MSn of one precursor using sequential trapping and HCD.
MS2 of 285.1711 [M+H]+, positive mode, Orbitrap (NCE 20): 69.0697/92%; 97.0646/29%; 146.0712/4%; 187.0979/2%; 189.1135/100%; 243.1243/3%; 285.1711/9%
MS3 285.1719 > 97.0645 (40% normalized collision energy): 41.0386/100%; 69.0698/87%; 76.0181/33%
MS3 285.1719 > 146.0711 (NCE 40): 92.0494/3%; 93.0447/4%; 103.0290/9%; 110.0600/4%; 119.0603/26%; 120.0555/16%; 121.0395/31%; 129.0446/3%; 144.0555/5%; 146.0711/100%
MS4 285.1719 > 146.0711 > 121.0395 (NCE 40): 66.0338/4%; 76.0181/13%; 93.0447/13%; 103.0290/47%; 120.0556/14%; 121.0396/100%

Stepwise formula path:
C16H21N4O+ -(C10H12N4)-> C6H9O+
C16H21N4O+ -(C8H13NO)-> C8H8N3+
formula	C16H20N4O
smiles	C1CN(C(=O)C2CCCC2)CCN1c1cccc(C#N)n1
